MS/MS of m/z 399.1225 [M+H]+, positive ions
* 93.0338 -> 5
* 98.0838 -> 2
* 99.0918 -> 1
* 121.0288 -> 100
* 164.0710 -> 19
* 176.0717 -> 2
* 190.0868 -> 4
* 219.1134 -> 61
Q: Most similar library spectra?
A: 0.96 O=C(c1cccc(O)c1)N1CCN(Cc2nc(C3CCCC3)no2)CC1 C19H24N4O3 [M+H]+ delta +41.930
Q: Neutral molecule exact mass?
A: 398.1146
Q: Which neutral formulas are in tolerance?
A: C20H19ClN4O3 (+1.6 ppm), C14H26N2O7S2 (-7.3 ppm), C9H25Cl2FN8O2S (-7.5 ppm), C13H24FN4O5PS (-9.2 ppm); 188 CHNOPSFCl formulas within 10 ppm
Q: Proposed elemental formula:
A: C20H19ClN4O3
Q: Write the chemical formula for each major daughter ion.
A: 219.1134 C12H15N2O2+, 190.0868 C11H12NO2+, 164.0710 C9H10NO2+, 121.0288 C7H5O2+, 93.0338 C6H5O+
Q: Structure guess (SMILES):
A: n1nc(-c2ccccc2Cl)oc1CN1CCN(C(=O)c2cccc(O)c2)CC1
Q: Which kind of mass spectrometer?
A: Bruker timsTOF Pro 2
Q: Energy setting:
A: 40 eV
Q: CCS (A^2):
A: 201.0
